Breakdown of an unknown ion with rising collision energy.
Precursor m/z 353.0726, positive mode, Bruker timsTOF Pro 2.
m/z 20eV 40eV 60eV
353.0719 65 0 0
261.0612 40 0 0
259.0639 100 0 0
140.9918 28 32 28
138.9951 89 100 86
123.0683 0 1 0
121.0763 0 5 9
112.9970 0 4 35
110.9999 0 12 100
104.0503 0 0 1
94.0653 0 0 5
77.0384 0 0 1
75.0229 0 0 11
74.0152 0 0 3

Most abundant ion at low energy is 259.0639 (C14H12ClN2O+); at high energy it is 110.9999 (C6H4Cl+).
Ionization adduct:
[M+H]+
What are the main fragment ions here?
259.0639 C14H12ClN2O+; 138.9951 C7H4ClO+; 110.9999 C6H4Cl+; 75.0229 C6H3+
Which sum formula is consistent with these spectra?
C16H17ClN2O3S
Compound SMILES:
CCS(=O)(=O)Nc1ccc(NC(=O)c2ccc(Cl)cc2)cc1C
